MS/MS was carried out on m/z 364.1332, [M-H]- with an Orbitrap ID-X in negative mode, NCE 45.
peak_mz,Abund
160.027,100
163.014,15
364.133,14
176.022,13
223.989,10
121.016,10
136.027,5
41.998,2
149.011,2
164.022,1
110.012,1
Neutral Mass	365.1409
Precursor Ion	C17H22N3O4S-
Fragments	223.989 C8H4N2O4S-, 160.027 C8H4N2O2-
Diagnostic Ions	41.998 = cyanate
Formula	C17H23N3O4S
Rdbe	8
Groups	sulfonamide; benzene ring; pyrimidine
Smiles	CC(C1CCCCC1)N(C)S(=O)(=O)c1ccc2[nH]c(=O)[nH]c(=O)c2c1
